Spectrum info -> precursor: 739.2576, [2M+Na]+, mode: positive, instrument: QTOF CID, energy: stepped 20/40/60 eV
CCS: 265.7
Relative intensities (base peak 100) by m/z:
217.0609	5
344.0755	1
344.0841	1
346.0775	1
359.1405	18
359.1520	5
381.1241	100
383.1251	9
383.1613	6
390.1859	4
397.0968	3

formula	C19H22N2O3S
smiles	CS(=O)(=O)c1ccc(CNC(=O)N2CCC(c3ccccc3)C2)cc1
name	N-[(4-methanesulfonylphenyl)methyl]-3-phenylpyrrolidine-1-carboxamide
